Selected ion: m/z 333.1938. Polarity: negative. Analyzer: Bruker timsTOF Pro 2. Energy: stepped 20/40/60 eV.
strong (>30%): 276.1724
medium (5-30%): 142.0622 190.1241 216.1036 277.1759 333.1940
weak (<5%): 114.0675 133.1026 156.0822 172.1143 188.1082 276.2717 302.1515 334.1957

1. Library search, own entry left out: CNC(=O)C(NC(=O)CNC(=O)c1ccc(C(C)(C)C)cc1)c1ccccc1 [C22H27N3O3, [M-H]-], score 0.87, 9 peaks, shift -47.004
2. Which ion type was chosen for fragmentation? [M-H]-
3. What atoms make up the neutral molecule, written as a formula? C17H26N4O3
4. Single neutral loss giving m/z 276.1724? C2H3NO
5. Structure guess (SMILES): CNC(=O)NCCNC(=O)CNC(=O)c1ccc(C(C)(C)C)cc1
6. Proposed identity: 2-[(4-tert-butylphenyl)formamido]-N-{2-[(methylcarbamoyl)amino]ethyl}acetamide
